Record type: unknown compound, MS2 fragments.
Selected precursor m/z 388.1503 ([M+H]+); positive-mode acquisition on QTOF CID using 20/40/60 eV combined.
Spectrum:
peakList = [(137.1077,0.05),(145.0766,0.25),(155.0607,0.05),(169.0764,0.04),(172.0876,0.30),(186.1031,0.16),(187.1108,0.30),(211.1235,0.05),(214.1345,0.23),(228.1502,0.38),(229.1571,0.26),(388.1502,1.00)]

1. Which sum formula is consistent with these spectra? C20H22FN3O2S
2. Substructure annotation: aniline nitrogen; sulfonamide; benzene ring; pyrazole; aryl fluoride
3. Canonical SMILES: c1(F)cccc(S(=O)(=O)Nc2c(C)c(C(C)(C)C)nn2-c2ccccc2)c1
